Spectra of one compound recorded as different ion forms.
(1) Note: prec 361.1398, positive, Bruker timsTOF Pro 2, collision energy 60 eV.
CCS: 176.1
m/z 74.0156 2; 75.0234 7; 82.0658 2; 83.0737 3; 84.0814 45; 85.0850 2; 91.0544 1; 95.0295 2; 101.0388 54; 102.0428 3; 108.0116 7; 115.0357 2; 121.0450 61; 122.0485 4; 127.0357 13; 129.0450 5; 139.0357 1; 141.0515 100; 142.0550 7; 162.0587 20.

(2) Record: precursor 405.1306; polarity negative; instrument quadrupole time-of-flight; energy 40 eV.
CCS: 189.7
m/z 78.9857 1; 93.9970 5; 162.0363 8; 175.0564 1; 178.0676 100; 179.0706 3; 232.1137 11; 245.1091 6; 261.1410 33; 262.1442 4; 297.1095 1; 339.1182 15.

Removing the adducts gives 360.1325 from 361.1398 as [M+H]+; 360.1324 from 405.1306 as [M+HCOO]-.
What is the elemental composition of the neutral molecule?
C16H22F2N2O3S
Give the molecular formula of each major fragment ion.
from the [M+HCOO]- precursor, 339.1182 C16H20FN2O3S-, 261.1410 C15H18FN2O-, 245.1091 C14H14FN2O-, 178.0676 C10H9FNO-, 162.0363 C9H5FNO-
Q: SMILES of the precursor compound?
CC(CC(=O)NC1CCCN(S(C)(=O)=O)C1)c1ccc(F)cc1F
